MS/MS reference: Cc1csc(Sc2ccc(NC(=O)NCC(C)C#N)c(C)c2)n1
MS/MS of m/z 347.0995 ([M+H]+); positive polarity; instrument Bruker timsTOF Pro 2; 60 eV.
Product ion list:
peak 70.995 5, peak 77.039 4 "C6H5+", peak 79.054 3, peak 86.006 100 "C3H4NS+", peak 89.039 3 "C7H5+", peak 104.050 6 "C7H6N+", peak 105.057 3 "C7H7N+", peak 106.066 90 "C7H8N+", peak 107.073 56 "C7H9N+", peak 129.979 24 "C4H4NS2+", peak 138.038 4 "C7H8NS+"
